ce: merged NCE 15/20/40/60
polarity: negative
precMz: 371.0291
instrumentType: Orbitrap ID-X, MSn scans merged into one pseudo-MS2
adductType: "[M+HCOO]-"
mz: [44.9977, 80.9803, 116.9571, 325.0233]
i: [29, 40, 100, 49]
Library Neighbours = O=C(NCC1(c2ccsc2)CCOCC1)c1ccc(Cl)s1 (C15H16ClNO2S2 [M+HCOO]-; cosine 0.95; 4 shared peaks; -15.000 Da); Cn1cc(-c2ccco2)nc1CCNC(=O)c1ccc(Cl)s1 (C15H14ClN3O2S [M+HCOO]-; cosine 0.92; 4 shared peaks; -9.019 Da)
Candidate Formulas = C13H17Cl2FO2S (-0.4 ppm), C14H15ClN2OS2 (-1.6 ppm), C10H13F2N2O4PS (+2.2 ppm), C12H16Cl2O6 (-4.6 ppm); 59 CHNOPSFCl formulas within 5 ppm
Formula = C14H15ClN2OS2
Neutral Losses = CH2O2 (formic acid from the adduct) to 325.0233
Smiles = O=C(NC1CCN(Cc2ccsc2)C1)c1ccc(Cl)s1
